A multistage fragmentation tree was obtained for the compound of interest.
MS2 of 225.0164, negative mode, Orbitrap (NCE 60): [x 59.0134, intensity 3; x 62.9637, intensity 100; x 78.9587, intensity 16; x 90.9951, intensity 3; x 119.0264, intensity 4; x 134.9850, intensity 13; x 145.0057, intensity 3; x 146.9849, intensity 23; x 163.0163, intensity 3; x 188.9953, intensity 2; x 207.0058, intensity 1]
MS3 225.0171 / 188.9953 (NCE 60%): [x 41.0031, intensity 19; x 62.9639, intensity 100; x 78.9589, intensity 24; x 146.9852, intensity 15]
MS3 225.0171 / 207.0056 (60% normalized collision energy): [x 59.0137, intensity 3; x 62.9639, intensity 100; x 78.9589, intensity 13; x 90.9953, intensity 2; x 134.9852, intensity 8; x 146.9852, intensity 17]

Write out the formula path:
C6H10O7P-, minus H4O2 gives C6H6O5P-
C6H10O7P-, minus H2O gives C6H8O6P-
ADDUCT: [M-H]-
FORMULA: C6H11O7P
CLASS: Dicarboxylic acids and derivatives
SMILES: O=C(O)CCC(CP(=O)(O)O)C(=O)O
